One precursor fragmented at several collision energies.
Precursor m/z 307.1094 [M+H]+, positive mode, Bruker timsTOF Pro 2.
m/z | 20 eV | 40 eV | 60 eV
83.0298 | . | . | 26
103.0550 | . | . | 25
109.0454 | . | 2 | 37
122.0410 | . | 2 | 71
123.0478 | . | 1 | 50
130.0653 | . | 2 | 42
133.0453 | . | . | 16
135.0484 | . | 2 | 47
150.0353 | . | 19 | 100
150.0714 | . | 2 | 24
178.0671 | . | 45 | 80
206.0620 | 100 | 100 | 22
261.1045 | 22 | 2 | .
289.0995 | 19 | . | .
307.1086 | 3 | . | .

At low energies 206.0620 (C11H9FNO2+) dominates the spectrum; 150.0353 (C8H5FNO+) does so at high energies.
Question: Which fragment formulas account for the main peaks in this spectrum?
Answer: 289.0995 C15H14FN2O3+; 261.1045 C14H14FN2O2+; 206.0620 C11H9FNO2+; 178.0671 C10H9FNO+; 150.0714 C9H9FN+; 150.0353 C8H5FNO+; 135.0484 C8H6FN+; 133.0453 C9H6F+
Question: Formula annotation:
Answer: C15H15FN2O4
Question: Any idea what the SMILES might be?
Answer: O=C(NC1(C(=O)O)CC1)c1cc(N2CCCC2=O)ccc1F
